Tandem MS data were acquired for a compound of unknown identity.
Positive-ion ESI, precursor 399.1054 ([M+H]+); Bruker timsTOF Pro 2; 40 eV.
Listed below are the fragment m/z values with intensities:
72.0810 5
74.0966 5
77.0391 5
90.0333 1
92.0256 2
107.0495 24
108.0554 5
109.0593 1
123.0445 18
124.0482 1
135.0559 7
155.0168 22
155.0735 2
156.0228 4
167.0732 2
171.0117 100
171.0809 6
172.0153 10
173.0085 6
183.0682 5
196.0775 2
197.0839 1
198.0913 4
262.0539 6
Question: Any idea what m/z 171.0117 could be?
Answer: C7H7O3S+
Question: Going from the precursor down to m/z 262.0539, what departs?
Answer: C4H11NO2S
Question: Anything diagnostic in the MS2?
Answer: 77.0391 = phenyl
Question: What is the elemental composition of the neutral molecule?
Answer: C17H22N2O5S2
Question: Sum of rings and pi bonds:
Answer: 8
Question: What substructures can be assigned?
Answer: methoxy, aniline nitrogen, sulfonamide, benzene ring
Question: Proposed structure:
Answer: CCN(CC)S(=O)(=O)c1ccc(NS(=O)(=O)c2ccc(OC)cc2)cc1
